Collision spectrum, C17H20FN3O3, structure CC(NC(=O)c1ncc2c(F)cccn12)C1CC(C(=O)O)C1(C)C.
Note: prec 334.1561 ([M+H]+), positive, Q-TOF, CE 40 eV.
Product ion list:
67.055 ... 4% <C5H7+>
81.070 ... 4% <C6H9+>
83.050 ... 12% <C5H7O+>
101.060 ... 24% <C5H9O2+>
109.102 ... 22% <C8H13+>
135.036 ... 17% <C7H4FN2+>
163.030 ... 100% <C8H4FN2O+>
206.073 ... 4% <C10H9FN3O+>
Ion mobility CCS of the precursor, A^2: 175.4
